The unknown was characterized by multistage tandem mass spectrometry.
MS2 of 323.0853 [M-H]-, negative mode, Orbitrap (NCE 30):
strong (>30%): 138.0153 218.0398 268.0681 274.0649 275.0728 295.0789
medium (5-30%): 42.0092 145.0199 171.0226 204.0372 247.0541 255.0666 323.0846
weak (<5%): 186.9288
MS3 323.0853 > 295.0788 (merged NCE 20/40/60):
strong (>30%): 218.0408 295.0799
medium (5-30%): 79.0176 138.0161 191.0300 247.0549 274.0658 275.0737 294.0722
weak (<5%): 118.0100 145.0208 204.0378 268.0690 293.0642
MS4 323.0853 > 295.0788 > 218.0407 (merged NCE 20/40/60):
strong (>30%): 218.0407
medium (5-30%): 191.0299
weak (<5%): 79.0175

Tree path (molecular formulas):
C16H9F2N6- -(N2)-> C16H9F2N4-
Formula	C16H10F2N6
Smiles	Fc1cc(F)cc(-c2[nH]ncc2-c2nnnn2-c2ccccc2)c1
